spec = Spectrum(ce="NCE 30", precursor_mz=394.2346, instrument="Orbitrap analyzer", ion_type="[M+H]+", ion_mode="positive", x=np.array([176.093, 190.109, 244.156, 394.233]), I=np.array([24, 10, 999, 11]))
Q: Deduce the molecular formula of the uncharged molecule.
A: C21H27N7O
Q: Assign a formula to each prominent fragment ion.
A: 244.156 C13H18N5+
Q: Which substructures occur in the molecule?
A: piperidine, pyrazole, pyrimidine
Q: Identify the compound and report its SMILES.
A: Cc1nc(N2CCC(COc3cc(C4CCC4)ncn3)CC2)c2cnn(C)c2n1
